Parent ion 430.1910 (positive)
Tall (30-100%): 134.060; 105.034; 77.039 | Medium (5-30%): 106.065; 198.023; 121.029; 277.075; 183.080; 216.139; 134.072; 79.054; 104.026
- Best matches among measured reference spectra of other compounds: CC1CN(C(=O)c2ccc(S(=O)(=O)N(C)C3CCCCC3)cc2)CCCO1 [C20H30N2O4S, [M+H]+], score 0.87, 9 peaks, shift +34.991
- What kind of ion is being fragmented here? [M+H]+
- Mass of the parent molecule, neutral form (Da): 429.1835
- Formulas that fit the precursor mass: C21H27N5O3S (+0.6 ppm), C20H32ClN3O3S (-3.7 ppm), C18H28F5N3OS (-8.4 ppm), C17H33Cl2N3O5 (+9.3 ppm); 134 CHNOPSFCl formulas within 10 ppm
- MolecularFormula: C21H27N5O3S
- Which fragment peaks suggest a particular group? 105.034 = benzoyl, 77.039 = phenyl
- Structure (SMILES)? C1CCCCC1N(C)S(=O)(=O)c1ccc(C(=O)Nc2cc(C)nn2CCC#N)cc1
- So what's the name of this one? N-[1-(2-cyanoethyl)-3-methyl-1H-pyrazol-5-yl]-4-[cyclohexyl(methyl)sulfamoyl]benzamide
- MS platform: Bruker timsTOF Pro 2
- Energy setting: 60 eV
- Collision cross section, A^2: 218.6
